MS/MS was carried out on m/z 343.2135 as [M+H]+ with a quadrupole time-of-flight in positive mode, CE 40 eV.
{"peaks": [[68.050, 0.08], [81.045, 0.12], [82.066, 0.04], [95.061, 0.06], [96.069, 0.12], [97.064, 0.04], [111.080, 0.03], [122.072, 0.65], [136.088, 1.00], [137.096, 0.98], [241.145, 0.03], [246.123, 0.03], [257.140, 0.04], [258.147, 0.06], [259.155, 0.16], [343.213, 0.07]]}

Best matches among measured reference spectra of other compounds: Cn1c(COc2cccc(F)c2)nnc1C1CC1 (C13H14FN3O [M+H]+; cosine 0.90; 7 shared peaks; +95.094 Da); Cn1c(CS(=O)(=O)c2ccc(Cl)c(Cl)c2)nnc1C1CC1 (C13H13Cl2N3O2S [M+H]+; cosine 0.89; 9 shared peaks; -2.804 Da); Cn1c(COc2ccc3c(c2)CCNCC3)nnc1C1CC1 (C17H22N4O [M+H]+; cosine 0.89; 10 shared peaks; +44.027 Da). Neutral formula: C19H26N4O2. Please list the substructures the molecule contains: amide; benzene ring. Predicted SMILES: CN(C(=O)C(C)(C)C)c1ccc(OCc2nnc(C3CC3)n2C)cc1. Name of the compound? N-{4-[(5-cyclopropyl-4-methyl-4H-1,2,4-triazol-3-yl)methoxy]phenyl}-N,2,2-trimethylpropanamide.
